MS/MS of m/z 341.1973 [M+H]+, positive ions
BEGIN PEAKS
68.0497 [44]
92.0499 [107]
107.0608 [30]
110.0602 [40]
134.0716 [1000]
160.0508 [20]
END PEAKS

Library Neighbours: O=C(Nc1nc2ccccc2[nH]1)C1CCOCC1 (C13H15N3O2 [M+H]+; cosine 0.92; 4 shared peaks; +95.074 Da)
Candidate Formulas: C19H24N4O2 (+0.3 ppm), C9H22F2N10O2 (+1.5 ppm), C12H24N10S (-1.7 ppm), C16H30F2O3S (+4.9 ppm), C12H29N4O5P (+7.3 ppm); 36 CHNOPSFCl formulas within 10 ppm
Formula: C19H24N4O2
Precursor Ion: C19H25N4O2+
Rdbe: 10
Groups: amide, benzene ring, imidazole
Smiles: Cc1noc(C)c1CCC(=O)Nc1nc2ccccc2n1C(C)(C)C
Instrument: Bruker timsTOF Pro 2
Collision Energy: 60 eV
Ccs: 176.1
